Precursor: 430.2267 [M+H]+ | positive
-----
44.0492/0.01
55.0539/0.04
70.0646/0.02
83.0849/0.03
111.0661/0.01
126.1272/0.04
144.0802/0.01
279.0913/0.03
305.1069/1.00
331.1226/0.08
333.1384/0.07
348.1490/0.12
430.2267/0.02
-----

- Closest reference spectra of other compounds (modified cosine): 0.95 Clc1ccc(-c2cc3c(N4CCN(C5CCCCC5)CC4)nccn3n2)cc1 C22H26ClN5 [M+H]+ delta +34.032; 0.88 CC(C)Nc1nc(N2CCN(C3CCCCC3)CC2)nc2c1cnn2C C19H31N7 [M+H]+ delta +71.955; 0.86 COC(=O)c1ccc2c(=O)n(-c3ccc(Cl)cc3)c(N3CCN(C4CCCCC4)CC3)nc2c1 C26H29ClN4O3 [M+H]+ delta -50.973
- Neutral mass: 429.2198
- Formula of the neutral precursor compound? C22H31N5O2S
- Product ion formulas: 348.1490 C16H22N5O2S+; 333.1384 C16H21N4O2S+; 331.1226 C16H19N4O2S+; 305.1069 C14H17N4O2S+; 126.1272 C8H16N+; 83.0849 C6H11+; 55.0539 C4H7+
- Which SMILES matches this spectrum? Cc1ccc(S(=O)(=O)c2cnc(N3CCN(C4CCCCC4)CC3)nc2N)cc1C
- Proper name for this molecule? 2-(4-CYCLOHEXYLPIPERAZIN-1-YL)-5-(3,4-DIMETHYLBENZENESULFONYL)PYRIMIDIN-4-AMINE
- MS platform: Orbitrap ID-X
- CE: NCE 45
